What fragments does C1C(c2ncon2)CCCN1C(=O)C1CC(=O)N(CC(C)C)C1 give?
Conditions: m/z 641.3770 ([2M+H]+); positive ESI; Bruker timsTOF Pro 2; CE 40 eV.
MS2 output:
**high (>30%)** 321.1927 [C16H25N4O3+],236.1033 [C11H14N3O3+]
**mid (5-30%)** 86.0969 [C5H12N+]
**low (<5%)** 278.1866 [C15H24N3O2+]
Ion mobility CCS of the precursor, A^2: 249.2
